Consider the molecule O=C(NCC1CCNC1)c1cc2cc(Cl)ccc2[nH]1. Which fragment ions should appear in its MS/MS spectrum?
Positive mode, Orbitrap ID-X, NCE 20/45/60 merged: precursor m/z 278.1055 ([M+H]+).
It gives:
55.054  3 (C4H7+); 56.049  6 (C3H6N+); 82.065  7 (C5H8N+); 84.080  21 (C5H10N+); 101.107  42 (C5H13N2+); 122.999  4; 127.086  9 (C6H11N2O+); 150.010  8 (C8H5ClN+); 164.026  3; 178.005  53 (C9H5ClNO+); 191.037  5 (C10H8ClN2+); 278.105  100 (C14H17ClN3O+)
